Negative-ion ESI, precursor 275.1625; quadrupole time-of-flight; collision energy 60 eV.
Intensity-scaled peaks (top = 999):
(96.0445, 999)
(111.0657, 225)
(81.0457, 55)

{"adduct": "[M-H]-", "formula": "C13H20N6O", "fragments": "111.0657 C4H7N4-, 81.0457 C4H5N2-", "smiles": "Cc1nc(NC(=O)c2cnn(CC(C)C)c2C)n(C)n1"}
